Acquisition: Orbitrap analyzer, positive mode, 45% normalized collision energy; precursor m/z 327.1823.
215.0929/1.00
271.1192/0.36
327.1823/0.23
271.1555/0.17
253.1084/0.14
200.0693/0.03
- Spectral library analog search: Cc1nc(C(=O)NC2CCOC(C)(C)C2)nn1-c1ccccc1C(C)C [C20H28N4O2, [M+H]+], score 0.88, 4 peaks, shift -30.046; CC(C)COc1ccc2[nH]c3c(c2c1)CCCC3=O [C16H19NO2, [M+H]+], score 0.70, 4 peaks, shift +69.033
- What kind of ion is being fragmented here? [M+H]+
- Formula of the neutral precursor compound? C18H22N4O2
- Looking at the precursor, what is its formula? C18H23N4O2+
- What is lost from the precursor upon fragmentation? C4H8 (butene) to 271.1192
- Groups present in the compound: amide, methoxy, benzene ring, pyridine, pyrazole
- Give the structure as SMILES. c12ccc(OC)cc1cc1c(NC(=O)CC)nn(CC(C)C)c1n2
